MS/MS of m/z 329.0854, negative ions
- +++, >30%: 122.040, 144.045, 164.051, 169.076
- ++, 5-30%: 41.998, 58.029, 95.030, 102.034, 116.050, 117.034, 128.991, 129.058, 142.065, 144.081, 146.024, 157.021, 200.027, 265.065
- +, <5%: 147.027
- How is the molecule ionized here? [M-H]-
- Which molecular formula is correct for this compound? C18H16ClFN2O
- Exercise: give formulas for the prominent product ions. 169.076 C11H9N2-; 144.045 C9H6NO-; 122.040 C7H5FN-
- Characteristic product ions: 41.998 = cyanate
- Structure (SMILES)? O=C(CCc1ccc2[nH]ccc2c1)NCc1ccc(F)c(Cl)c1
- Assigned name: N-[(3-CHLORO-4-FLUOROPHENYL)METHYL]-3-(1H-INDOL-5-YL)PROPANAMIDE
- MS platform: Orbitrap ID-X
- Energy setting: NCE 60
